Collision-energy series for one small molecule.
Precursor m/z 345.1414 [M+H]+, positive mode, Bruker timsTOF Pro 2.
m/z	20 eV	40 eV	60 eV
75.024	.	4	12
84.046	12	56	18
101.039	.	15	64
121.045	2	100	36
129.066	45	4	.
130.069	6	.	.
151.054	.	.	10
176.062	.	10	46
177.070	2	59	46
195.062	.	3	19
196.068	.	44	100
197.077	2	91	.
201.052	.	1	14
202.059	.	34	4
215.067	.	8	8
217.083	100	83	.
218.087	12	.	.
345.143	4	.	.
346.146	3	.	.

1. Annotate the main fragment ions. 217.083 C14H11F2+, 177.070 C14H9+, 176.062 C14H8+, 129.066 C5H9N2O2+, 121.045 C8H6F+, 84.046 C4H6NO+
2. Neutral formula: C19H18F2N2O2
3. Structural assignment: O=C1CCC(C(=O)NC(Cc2cccc(F)c2)c2cccc(F)c2)N1
4. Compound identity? N-[1,2-bis(3-fluorophenyl)ethyl]-5-oxopyrrolidine-2-carboxamide
